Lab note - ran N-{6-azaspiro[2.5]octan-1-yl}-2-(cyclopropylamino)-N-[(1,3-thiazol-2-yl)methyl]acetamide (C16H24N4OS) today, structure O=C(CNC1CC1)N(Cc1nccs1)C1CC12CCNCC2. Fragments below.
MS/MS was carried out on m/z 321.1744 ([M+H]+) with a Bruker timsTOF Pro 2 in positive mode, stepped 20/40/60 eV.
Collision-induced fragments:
70.0653	21 = C4H8N+;
96.0810	16 = C6H10N+;
98.0061	33 = C4H4NS+;
108.0811	64 = C7H10N+;
110.0968	82 = C7H12N+;
115.0331	13 = C4H7N2S+;
127.0332	15 = C5H7N2S+;
212.0862	11 = C9H14N3OS+;
214.1019	16;
224.1228	22 = C11H18N3S+;
303.1644	14 = C16H23N4S+;
321.1750	100 = C16H25N4OS+
CCS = 176.1
